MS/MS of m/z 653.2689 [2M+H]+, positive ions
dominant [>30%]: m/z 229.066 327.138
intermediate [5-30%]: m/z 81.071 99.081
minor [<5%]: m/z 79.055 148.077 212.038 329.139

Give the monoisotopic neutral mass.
326.1300
What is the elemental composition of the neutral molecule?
C15H22N2O4S
Proposed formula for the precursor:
C30H45N4O8S2+
Assign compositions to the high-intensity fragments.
99.081 C6H11O+; 81.071 C6H9+
Functional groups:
amide; sulfonamide; benzene ring
Report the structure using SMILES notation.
CN(C)C(=O)c1cccc(S(=O)(=O)NC2CCCOCC2)c1
Which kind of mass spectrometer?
Bruker timsTOF Pro 2
Energy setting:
20/40/60 eV combined
CCS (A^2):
236.5
